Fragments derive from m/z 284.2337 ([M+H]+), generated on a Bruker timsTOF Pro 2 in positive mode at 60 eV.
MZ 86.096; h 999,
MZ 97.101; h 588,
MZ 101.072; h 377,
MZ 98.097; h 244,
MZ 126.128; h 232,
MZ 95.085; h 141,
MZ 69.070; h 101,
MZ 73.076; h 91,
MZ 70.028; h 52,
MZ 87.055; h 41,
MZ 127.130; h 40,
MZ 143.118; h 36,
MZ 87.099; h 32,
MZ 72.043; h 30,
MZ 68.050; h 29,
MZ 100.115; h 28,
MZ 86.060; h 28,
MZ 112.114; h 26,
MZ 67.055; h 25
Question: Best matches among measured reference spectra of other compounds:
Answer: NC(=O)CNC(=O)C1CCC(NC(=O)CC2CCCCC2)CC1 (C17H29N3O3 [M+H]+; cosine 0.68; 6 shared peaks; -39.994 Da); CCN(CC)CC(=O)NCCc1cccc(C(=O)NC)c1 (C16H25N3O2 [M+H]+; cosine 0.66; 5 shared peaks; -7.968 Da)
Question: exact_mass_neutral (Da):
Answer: 283.2260
Question: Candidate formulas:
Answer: C15H29N3O2 (+1.6 ppm), C8H26FN9O (+7.0 ppm)
Question: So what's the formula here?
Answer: C15H29N3O2
Question: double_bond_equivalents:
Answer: 3
Question: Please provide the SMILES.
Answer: C(C)CCN(CC(N)=O)CC(=O)NC1CCC(C)CC1
